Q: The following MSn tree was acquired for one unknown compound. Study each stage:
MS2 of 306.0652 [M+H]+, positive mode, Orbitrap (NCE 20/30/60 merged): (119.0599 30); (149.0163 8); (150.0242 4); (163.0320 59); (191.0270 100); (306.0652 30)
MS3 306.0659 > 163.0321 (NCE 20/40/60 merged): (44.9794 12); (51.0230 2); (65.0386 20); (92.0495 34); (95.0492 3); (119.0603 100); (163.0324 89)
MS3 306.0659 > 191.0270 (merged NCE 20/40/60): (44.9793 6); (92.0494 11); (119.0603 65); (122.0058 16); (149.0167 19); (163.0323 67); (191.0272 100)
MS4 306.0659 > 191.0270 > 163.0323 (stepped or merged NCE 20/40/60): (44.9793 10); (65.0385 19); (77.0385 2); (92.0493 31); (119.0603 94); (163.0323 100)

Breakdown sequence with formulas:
C12H12N5O3S+ -(C4H5N3O3)-> C8H7N2S+
C12H12N5O3S+ -(C3H5N3O2)-> C9H7N2OS+ -(CO)-> C8H7N2S+
{"formula": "C12H11N5O3S", "smiles": "COc1nonc1NC(=O)CSc1nc2ccccc2[nH]1"}
